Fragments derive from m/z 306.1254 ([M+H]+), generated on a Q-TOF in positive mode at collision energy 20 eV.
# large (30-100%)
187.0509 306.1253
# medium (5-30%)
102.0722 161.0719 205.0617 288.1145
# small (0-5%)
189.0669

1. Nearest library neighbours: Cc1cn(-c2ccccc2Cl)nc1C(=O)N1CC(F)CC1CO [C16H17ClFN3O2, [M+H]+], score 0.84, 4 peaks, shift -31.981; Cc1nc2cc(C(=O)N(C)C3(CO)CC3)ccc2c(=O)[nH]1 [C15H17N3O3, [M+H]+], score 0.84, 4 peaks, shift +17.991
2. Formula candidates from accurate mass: C15H16FN3O3 (+1.8 ppm), C12H21Cl2N5 (+2.4 ppm), C13H18F3N3S (+2.5 ppm), C15H19ClF3N (+7.6 ppm); 41 CHNOPSFCl formulas within 10 ppm
3. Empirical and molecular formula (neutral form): C15H16FN3O3
4. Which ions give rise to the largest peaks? 288.1145 C15H15FN3O2+; 102.0722 C5H9FN+
5. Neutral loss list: H2O (water) to 288.1145
6. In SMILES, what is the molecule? Cc1ccn2c(=O)c(C(=O)N3CC(F)CC3CO)cnc2c1
